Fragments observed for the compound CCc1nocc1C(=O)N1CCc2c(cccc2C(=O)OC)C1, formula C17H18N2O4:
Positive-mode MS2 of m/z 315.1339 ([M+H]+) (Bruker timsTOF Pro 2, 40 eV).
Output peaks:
mz,intensity,formula
161.0608,36,C10H9O2+
143.0496,15,C10H7O+
124.0400,32,C6H6NO2+
119.0498,36,C8H7O+
115.0550,15,C9H7+
96.0084,100,C4H2NO2+
91.0547,27,C7H7+
68.0136,22,C3H2NO+
Ion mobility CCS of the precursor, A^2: 175.6
